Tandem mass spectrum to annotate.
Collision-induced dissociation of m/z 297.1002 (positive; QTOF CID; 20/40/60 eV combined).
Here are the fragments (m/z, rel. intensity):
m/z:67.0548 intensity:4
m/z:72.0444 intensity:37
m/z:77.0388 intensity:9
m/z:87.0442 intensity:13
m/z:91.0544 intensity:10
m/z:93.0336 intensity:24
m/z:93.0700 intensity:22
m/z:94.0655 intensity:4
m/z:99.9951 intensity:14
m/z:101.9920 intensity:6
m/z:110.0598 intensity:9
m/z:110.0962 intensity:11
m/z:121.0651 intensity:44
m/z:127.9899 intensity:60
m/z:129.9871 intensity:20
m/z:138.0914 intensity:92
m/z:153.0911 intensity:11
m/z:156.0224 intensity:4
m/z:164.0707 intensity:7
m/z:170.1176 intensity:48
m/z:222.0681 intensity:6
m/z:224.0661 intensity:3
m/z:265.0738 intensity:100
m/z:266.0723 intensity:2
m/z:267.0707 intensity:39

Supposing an [M+H]+ ion, M works out to 297.1002 - 1.0073 = 296.0929 Da.
formula_candidates=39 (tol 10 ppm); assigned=C14H17ClN2O3; error=+0.5 ppm; rdbe=7
Annotated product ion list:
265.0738 C13H14ClN2O2+, loss of methanol (CH4O)
170.1176 C9H16NO2+, loss of C5H2ClNO
138.0914 C8H12NO+, loss of C6H6ClNO2
127.9899 C5H3ClNO+, loss of C9H15NO2
121.0651 C8H9O+, loss of C6H9ClN2O2
Suggested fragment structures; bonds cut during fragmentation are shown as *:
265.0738 *C(=O)C1C2CCC(C2)C1NC(=O)c1cc(Cl)c[nH]1
170.1176 *NC1C2CCC(C2)C1C(=O)OC
127.9899 *C(=O)c1cc(Cl)c[nH]1
121.0651 *C(=O)C1C2CCC(C2)C1*
Taken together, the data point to C(=O)(NC1C2CCC(C2)C1C(=O)OC)c1cc(Cl)c[nH]1 (C14H17ClN2O3).
